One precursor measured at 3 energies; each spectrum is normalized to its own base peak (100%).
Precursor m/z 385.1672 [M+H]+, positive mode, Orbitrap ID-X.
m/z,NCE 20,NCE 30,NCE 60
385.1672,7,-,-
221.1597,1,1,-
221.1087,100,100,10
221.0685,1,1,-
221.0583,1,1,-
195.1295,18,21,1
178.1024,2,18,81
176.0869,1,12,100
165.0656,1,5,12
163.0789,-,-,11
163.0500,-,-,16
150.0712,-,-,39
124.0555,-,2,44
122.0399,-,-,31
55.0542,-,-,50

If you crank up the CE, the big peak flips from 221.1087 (C12H14FN2O+) to 176.0869 (C11H11FN+).
Assign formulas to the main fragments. 221.1087 C12H14FN2O+, 195.1295 C11H16FN2+, 178.1024 C11H13FN+, 176.0869 C11H11FN+, 165.0656 C8H9N2O2+, 163.0789 C10H10FN+, 163.0500 C8H7N2O2+, 150.0712 C9H9FN+. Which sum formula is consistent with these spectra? C20H21FN4O3. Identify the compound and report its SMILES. Cn1c(=O)oc2cc(NC(=O)NCC3CCN(c4ccc(F)cc4)C3)ccc21.
